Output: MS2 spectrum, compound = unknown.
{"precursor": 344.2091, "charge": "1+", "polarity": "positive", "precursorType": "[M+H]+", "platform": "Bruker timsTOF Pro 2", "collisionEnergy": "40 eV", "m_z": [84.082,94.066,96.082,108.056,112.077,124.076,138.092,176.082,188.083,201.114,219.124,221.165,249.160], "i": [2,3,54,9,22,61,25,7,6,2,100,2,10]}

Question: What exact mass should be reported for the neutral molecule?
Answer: 343.2008
Question: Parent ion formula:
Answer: C18H26N5O2+
Question: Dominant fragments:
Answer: 219.124 C11H15N4O+; 138.092 C8H12NO+; 124.076 C7H10NO+; 112.077 C6H10NO+; 96.082 C6H10N+
Question: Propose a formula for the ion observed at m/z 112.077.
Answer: C6H10NO+
Question: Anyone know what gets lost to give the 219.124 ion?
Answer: C7H11NO
Question: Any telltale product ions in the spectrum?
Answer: 84.082 = tetrahydropyridinium (piperidine type)
Question: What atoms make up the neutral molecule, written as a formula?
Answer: C18H25N5O2
Question: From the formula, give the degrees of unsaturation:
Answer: 9
Question: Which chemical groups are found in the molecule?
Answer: amide, tertiary amine, piperidine, pyrimidine
Question: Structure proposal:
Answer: CC(C)(C)c1cnc(CN2CCC(C(=O)Nc3ncccn3)CC2)o1
